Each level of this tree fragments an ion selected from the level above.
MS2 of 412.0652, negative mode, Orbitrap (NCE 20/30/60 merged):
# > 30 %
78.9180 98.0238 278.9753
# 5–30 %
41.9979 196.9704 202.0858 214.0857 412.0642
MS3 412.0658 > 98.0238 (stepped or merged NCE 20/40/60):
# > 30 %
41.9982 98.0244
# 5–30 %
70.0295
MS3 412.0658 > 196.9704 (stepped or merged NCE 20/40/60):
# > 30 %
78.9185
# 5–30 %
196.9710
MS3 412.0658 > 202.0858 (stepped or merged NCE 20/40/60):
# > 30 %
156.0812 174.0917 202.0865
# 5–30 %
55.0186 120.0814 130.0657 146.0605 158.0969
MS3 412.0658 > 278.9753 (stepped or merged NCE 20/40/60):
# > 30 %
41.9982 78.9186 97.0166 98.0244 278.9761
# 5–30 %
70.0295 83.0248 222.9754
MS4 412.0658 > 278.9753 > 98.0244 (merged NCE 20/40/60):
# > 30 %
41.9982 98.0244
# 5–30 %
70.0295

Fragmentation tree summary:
C20H19BrN3O2- -(C16H15BrN2)-> C4H4NO2-
C20H19BrN3O2- -(C13H13NO2)-> C7H6BrN2-
C20H19BrN3O2- -(C8H7BrN2)-> C12H12NO2-
C20H19BrN3O2- -(C9H11N)-> C11H8BrN2O2- -(C7H4BrN)-> C4H4NO2-
{"adduct": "[M-H]-", "formula": "C20H20BrN3O2", "smiles": "Cc1ccc(N2CC(C(=O)NN=Cc3ccc(Br)cc3)CC2=O)c(C)c1"}
